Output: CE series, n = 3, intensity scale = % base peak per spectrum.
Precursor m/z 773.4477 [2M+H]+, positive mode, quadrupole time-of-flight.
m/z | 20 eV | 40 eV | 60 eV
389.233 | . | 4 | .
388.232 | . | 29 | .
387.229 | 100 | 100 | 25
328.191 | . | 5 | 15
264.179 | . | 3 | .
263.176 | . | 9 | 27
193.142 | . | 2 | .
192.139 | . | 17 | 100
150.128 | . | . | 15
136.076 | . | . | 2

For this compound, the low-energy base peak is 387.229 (C22H31N2O4+) and the high-energy base peak is 192.139 (C12H18NO+).
Question: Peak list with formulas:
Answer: 387.229 C22H31N2O4+, 328.191 C20H26NO3+, 263.176 C15H23N2O2+, 192.139 C12H18NO+, 150.128 C10H16N+
Question: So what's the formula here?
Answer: C22H30N2O4
Question: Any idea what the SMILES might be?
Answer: COc1ccc(OCCNC(=O)C23CC4CC(CC(NC(C)=O)(C4)C2)C3)cc1
